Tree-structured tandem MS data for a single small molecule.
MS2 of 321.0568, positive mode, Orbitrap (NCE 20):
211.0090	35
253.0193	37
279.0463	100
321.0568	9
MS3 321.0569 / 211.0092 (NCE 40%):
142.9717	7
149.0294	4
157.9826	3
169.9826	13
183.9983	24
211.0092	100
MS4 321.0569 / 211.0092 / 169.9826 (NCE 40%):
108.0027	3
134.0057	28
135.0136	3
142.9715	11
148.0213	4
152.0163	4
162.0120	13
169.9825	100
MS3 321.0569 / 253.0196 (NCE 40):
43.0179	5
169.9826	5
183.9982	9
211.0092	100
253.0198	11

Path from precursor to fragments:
C14H14ClN4OS+, minus C5H6N2O gives C9H8ClN2S+, minus C2H3N gives C7H5ClNS+
C14H14ClN4OS+, minus C3H4N2 gives C11H10ClN2OS+
{"adduct": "[M+H]+", "formula": "C14H13ClN4OS", "smiles": "CC(=O)N(CCn1cccn1)c1nc2c(Cl)cccc2s1"}
